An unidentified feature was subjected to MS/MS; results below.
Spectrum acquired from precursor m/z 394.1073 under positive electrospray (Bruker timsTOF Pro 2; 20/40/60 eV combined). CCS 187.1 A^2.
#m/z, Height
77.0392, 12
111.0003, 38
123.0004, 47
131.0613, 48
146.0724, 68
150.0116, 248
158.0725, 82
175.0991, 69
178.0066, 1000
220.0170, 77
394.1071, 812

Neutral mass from [M+H]+: 394.1073 - 1.0073 = 393.1000 Da.
Mass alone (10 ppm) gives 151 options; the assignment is C20H16ClN5O2, error +2.0 ppm, RDBE 15.
Formulas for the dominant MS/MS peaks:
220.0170 C11H7ClNO2+, loss of C9H10N4
178.0066 C9H5ClNO+, loss of C11H12N4O
150.0116 C8H5ClN+, loss of C12H12N4O2
111.0003 C6H4Cl+, loss of C14H13N5O2
Hence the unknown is Cc1onc(-c2ccccc2Cl)c1C(=O)NCc1nncn1-c1ccccc1, corresponding to C20H16ClN5O2.
